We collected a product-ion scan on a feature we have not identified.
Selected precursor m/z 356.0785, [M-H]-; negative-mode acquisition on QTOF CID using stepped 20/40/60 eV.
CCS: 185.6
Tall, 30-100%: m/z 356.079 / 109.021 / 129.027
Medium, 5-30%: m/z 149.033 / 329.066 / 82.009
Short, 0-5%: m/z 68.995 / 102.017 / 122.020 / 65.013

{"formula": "C16H15ClF3N3O", "smiles": "O=C(NCC1(c2cccc(Cl)c2)CC1)c1cnn(CC(F)(F)F)c1"}
